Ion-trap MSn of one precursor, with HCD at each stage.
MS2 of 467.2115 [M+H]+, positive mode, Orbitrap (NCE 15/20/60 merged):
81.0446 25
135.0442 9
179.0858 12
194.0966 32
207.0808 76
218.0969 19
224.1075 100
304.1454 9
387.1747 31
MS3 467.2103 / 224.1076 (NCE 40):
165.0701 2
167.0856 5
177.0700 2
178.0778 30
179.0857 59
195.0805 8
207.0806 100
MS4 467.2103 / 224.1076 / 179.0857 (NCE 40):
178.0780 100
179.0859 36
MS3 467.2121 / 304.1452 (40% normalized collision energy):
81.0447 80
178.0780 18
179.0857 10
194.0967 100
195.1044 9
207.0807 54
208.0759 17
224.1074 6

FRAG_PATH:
C25H31N4O3S+, minus C10H17N3O2S gives C15H14NO+, minus CH3NO gives C14H11+
C25H31N4O3S+, minus C6H13NO2S gives C19H18N3O+
FORMULA: C25H30N4O3S
SMILES: COC(=O)C(CCSC)NC(=O)c1ccc(CNCc2cnc[nH]2)cc1-c1ccccc1C
